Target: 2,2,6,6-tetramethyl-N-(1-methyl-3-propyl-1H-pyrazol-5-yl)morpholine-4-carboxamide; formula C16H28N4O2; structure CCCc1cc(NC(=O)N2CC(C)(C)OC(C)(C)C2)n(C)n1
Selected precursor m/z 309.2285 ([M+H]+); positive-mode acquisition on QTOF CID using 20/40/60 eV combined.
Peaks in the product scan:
166.0985 999 C8H12N3O+
309.2288 400 C16H29N4O2+
124.0515 220 C5H6N3O+
144.1392 63 C8H18NO+
126.1286 42 C8H16N+
137.0594 40 C8H9O2+
122.0360 23 C5H4N3O+
